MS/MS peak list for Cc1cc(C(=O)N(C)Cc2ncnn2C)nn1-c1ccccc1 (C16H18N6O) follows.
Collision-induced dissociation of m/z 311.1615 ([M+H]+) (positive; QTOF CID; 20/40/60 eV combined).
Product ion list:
tall: 185.072 [C11H9N2O+] | medium: 89.039	116.050	130.066	142.053 [C9H6N2+]	144.045	311.162 [C16H19N6O+] | short: 77.038 [C6H5+]	96.056 [C4H6N3+]	128.058	157.076 [C10H9N2+]	158.060	184.063
